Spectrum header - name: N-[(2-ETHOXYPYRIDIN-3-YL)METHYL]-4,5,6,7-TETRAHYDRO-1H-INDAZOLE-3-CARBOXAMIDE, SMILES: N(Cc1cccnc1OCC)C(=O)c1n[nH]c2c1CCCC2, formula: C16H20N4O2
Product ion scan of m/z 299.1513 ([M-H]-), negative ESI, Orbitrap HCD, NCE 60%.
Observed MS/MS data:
121.076/100
119.061/55
41.998/43
164.082/39
94.029/9
52.019/7
66.034/4
117.045/4
